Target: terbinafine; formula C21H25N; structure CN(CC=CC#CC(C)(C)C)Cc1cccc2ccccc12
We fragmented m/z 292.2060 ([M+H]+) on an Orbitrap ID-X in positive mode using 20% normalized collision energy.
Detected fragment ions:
m/z & I & annotation \\
44.049 & 4 & C2H6N+ \\
93.070 & 13 & C7H9+ \\
141.070 & 100 & C11H9+ \\
170.096 & 3 & C12H12N+ \\
292.207 & 8 & C21H26N+ \\
